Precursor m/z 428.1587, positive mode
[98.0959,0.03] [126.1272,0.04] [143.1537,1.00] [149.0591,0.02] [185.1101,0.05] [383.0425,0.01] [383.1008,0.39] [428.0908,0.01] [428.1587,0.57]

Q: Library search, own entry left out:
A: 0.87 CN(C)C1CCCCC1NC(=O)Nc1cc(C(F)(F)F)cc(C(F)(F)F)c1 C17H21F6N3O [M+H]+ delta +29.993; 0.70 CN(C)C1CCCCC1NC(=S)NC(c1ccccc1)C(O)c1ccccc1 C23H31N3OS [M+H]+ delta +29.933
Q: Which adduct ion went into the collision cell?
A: [M+H]+
Q: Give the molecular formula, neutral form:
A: C18H23F6N3S
Q: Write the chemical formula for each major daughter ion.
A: 383.1008 C16H17F6N2S+; 185.1101 C9H17N2S+; 143.1537 C8H19N2+; 126.1272 C8H16N+
Q: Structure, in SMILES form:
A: CN(C)C1CCCCC1NC(=S)NCc1cc(C(F)(F)F)cc(C(F)(F)F)c1
Q: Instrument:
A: Orbitrap ID-X
Q: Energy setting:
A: 20% (normalized)
